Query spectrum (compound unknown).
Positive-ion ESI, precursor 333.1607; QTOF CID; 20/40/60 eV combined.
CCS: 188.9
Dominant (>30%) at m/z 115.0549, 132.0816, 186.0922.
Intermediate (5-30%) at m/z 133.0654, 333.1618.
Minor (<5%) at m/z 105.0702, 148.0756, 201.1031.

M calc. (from [M+H-H2O]+): 333.1607 + 17.0033 = 350.1640 Da
Entry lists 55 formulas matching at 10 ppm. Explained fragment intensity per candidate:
C18H23FN2O4 -0.6 ppm, 100%
C21H22N2O3 +2.7 ppm, 100%
C11H20F2N8O3 +3.8 ppm, 100%
C16H23ClN6O +5.1 ppm, 100%
C15H23N6O2P +5.6 ppm, 100%
Tied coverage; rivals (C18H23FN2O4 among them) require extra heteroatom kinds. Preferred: C21H22N2O3, +2.7 ppm, RDBE 12.
Fragment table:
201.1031 C12H13N2O+, loss of C9H8O
186.0922 C12H12NO+, loss of C9H9NO
133.0654 C9H9O+, loss of C12H12N2O
132.0816 C9H10N+, loss of C12H11NO2
115.0549 C9H7+, loss of C12H14N2O2
Fragment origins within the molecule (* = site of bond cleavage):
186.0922 *CCC(=O)NC1c2ccccc2CC1*
133.0654 *C1c2ccccc2CC1O
132.0816 *NC1c2ccccc2CC1*
115.0549 *C1Cc2ccccc2C1*
Pretty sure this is O=C(CCN1C(=O)CCc2ccccc21)NC1c2ccccc2CC1O - formula checks out as C21H22N2O3.
